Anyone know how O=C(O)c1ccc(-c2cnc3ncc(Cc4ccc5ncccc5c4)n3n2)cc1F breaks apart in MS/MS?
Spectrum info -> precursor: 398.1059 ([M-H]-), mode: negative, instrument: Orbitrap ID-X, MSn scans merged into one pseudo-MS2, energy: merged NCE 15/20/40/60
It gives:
30-100% at m/z 186.0465 232.0744 233.0823 327.1036 354.1145 [C21H13FN5-].
5-30% at m/z 100.0187 120.0249 134.0407 159.0357 192.0559 284.0934 307.0982.
0-5% at m/z 179.0608 231.0664 257.0827 334.1081 [C21H12N5-].
